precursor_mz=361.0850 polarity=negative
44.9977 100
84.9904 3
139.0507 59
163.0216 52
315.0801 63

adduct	[M+HCOO]-
candidate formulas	C11H16F4N2O2S (-0.2 ppm), C14H18FO5P (-2.5 ppm), C13H18Cl2N4O (+3.3 ppm), C16H16N2O3S (-4.3 ppm); 33 CHNOPSFCl formulas within 5 ppm
formula	C16H16N2O3S
precursor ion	C17H17N2O5S-
rdbe	10
smiles	Cc1noc(C)c1C(=O)NCC(c1ccco1)c1cccs1
instrument	Orbitrap ID-X
collision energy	NCE 20%
